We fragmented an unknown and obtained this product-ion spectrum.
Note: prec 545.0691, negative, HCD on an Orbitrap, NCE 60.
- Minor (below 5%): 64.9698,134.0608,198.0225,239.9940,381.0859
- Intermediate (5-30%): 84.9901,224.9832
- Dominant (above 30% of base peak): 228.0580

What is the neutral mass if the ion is [M+Cl]-? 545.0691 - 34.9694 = 510.0997 Da.
297 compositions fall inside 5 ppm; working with C24H22ClF3N2O3S (+1.0 ppm; RDBE 13).
Top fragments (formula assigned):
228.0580 C14H11ClN-, loss of C10H11ClF3NO3S
198.0225 C8H8NO3S-, loss of C16H14Cl2F3N
84.9901 CF3O-, loss of C23H22Cl2N2O2S
Fragments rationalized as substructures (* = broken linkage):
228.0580 *N1c2ccccc2CCc2ccc(Cl)cc21
198.0225 *CCNS(=O)(=O)c1ccc(O*)cc1
84.9901 *OC(F)(F)F
Which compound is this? RTC-5, C24H22ClF3N2O3S, SMILES O=S(=O)(NCCCN1c2ccccc2CCc2ccc(Cl)cc21)c1ccc(OC(F)(F)F)cc1.
